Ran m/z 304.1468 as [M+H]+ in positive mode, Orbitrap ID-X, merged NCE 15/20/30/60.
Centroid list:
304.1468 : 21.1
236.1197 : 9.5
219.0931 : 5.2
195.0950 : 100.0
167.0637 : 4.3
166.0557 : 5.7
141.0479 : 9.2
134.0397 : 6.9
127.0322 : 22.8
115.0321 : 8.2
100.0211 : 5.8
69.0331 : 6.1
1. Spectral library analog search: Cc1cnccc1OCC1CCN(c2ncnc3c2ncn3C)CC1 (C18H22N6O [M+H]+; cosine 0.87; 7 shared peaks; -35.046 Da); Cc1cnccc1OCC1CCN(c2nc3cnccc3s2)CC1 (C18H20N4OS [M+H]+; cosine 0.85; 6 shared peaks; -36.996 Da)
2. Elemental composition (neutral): C16H21N3OS
3. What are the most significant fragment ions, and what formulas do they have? 195.0950 C10H15N2S+, 141.0479 C6H9N2S+, 127.0322 C5H7N2S+
4. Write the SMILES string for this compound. c1cnc(OCC2CCN(c3ncc(C)s3)CC2)c(C)c1
